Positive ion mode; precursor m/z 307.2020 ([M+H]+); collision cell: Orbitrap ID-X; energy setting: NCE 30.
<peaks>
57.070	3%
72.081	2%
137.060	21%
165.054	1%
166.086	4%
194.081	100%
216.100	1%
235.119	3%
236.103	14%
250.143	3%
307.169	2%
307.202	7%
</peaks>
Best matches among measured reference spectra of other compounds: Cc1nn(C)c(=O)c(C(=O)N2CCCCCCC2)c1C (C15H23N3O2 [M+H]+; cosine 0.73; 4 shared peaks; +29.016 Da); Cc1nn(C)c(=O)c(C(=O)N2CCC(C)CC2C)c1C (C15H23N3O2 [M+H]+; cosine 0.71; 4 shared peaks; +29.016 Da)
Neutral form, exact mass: 306.1943
Formulas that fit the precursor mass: C17H26N2O3 (+1.2 ppm), C15H28F2N2S (+2.0 ppm), C15H31O4P (-4.2 ppm), C16H31ClO3 (-4.7 ppm); 8 CHNOPSFCl formulas within 5 ppm
Predicted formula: C17H26N2O3
Can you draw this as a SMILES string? COc1cccc(CNC2CC2)c1OCC(=O)NC(C)(C)C
